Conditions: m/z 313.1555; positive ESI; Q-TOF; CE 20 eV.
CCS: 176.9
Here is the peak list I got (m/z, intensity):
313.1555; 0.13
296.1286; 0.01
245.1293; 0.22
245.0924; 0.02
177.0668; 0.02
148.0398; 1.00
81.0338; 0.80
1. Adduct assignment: [M+H]+
2. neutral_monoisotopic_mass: 312.1474
3. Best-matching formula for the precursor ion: C18H21N2O3+
4. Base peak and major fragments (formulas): 245.1293 C14H17N2O2+, 148.0398 C8H6NO2+, 81.0338 C5H5O+
5. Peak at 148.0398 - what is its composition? C8H6NO2+
6. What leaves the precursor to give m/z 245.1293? C4H4O
7. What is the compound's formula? C18H20N2O3
8. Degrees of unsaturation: 10
9. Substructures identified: amide, benzene ring, furan
10. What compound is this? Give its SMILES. NC(=O)c1ccc(C(=O)N(Cc2ccco2)C2CCCC2)cc1
